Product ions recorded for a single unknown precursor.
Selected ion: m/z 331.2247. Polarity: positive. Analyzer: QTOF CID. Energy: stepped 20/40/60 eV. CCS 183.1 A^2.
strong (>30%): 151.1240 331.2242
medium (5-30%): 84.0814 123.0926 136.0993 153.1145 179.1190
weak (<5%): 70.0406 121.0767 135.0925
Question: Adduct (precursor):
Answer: [M+H]+
Question: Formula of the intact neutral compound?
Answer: C17H26N6O
Question: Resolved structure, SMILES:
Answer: O=C(Cc1c(CC)nn(C)c1CC)N1CCCCC1c1nc[nH]n1
